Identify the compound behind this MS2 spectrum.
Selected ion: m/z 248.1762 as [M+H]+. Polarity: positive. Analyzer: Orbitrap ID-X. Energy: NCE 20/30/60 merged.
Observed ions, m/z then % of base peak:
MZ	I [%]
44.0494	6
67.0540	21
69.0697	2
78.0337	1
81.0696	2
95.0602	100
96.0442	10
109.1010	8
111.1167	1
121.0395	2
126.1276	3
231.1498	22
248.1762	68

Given [M+H]+, one obtains M = 248.1762 - 1.0073 = 247.1689 Da.
3 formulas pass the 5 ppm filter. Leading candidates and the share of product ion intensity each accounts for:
C14H21N3O +1.9 ppm, 100%
C11H22FN3O2 -2.8 ppm, 37%
C12H26NO2P -4.8 ppm, 24%
The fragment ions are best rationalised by C14H21N3O (delta +1.9 ppm, RDBE 6).
The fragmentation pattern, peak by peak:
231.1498 C14H19N2O+, loss of ammonia (H3N)
109.1010 C8H13+, loss of C6H9N3O
96.0442 C5H6NO+, loss of C9H16N2
95.0602 C5H7N2+, loss of C9H15NO
67.0540 C5H7+, loss of C9H15N3O
Substructure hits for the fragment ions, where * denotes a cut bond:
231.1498 *C(C)C1CCC(C(=O)Nc2ccncc2)CC1
109.1010 *C1CCC(C(*)C)CC1
95.0602 *Nc1ccncc1
So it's CC(N)C1CCC(C(=O)Nc2ccncc2)CC1, which fits C14H21N3O.
